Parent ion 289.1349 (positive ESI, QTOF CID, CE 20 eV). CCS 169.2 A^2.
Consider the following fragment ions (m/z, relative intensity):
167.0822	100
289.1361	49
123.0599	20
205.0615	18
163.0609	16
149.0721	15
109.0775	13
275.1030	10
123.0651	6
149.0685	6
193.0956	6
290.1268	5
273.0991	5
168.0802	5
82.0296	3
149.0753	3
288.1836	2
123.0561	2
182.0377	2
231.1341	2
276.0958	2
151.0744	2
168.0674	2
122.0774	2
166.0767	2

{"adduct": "[M+H]+", "neutral_mass": "288.1274", "precursor_ion": "C16H18FN2O2+", "fragments": "273.0991 C15H14FN2O2+, 193.0956 C10H13N2O2+, 163.0609 C9H9NO2+, 149.0685 C8H9N2O+, 123.0651 C7H9NO+, 123.0599 C8H8F+", "formula": "C16H17FN2O2", "rdbe": "9", "groups": "amide, alcohol, aniline nitrogen, benzene ring, aryl fluoride", "smiles": "CC(Nc1cccc(NC(=O)CO)c1)c1cccc(F)c1"}
